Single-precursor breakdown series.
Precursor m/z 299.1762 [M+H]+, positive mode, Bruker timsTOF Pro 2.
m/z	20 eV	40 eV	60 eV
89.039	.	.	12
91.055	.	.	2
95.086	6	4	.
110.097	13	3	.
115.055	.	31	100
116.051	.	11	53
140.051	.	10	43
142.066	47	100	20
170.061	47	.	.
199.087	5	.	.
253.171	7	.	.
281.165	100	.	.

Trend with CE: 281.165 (C18H21N2O+) dominant early, 115.055 (C9H7+) dominant late.
1. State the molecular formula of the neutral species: C18H22N2O2
2. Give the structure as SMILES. C(=O)(N1CCCC(C)(O)CC1)C1(c2ccc(C#N)cc2)CC1
